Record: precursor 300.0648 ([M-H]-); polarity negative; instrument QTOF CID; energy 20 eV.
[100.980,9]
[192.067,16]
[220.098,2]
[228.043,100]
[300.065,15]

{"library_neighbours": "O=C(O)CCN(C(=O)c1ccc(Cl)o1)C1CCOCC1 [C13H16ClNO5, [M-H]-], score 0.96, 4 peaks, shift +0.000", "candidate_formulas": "C13H16ClNO5 (+1.2 ppm), C20H9F2N (+5.9 ppm), C11H13ClFN5O2 (-7.0 ppm); 51 CHNOPSFCl formulas within 10 ppm", "formula": "C13H16ClNO5", "fragments": "228.043 C10H11ClNO3-; 192.067 C10H10NO3-; 100.980 C4H2ClO-", "rdbe": "6", "smiles": "C(=O)(O)CCN(CC1CCCO1)C(=O)c1ccc(Cl)o1"}
